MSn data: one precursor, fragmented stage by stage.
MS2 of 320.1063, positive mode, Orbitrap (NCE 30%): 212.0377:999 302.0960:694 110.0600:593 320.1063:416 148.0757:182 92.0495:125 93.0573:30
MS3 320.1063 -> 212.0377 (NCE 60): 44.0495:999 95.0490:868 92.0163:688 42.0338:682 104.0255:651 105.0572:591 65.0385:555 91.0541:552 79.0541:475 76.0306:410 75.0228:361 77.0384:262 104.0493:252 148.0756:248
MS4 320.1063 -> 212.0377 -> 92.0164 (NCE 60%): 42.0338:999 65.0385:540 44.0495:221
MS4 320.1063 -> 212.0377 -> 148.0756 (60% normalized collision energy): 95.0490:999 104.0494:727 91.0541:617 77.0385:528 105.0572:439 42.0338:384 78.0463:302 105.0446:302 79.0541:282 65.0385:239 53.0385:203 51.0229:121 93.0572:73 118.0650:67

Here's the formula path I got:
C15H18N3O3S+ -(C6H8N2)-> C9H10NO3S+ -(C7H4O2)-> C2H6NOS+
What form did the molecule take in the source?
[M+H]+
Predicted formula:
C15H17N3O3S
Output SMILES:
c1cc(C(=O)NCc2ccccn2)ccc1S(=O)(=O)N(C)C
